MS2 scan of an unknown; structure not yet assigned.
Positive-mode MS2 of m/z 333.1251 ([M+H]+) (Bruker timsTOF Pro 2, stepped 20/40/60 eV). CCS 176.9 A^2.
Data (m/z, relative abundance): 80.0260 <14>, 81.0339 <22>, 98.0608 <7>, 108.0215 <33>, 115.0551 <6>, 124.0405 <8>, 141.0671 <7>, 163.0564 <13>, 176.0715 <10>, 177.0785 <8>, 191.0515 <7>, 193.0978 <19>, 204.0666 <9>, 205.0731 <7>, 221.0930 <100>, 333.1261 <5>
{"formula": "C17H17FN2O4", "smiles": "NC(=O)C1CCN(C(=O)c2ccc(COc3ccccc3F)o2)C1", "name": "1-{5-[(2-fluorophenoxy)methyl]furan-2-carbonyl}pyrrolidine-3-carboxamide"}
